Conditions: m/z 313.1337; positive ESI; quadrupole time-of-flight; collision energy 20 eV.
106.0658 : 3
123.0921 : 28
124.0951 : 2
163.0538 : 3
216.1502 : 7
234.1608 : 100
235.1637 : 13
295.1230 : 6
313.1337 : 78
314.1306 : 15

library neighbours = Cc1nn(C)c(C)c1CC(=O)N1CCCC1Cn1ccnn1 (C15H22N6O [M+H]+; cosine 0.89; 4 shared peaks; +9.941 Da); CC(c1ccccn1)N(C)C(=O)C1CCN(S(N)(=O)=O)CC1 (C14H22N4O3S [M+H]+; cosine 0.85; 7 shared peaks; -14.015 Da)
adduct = [M+H]+
neutral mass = 312.1256
formula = C13H20N4O3S
fragments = 295.1230 C13H19N4O2S+, 234.1608 C13H20N3O+, 216.1502 C13H18N3+, 163.0538 C5H11N2O2S+, 123.0921 C7H11N2+, 106.0658 C7H8N+
smiles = Cc1cccnc1CNC(=O)C1CCN(S(N)(=O)=O)CC1
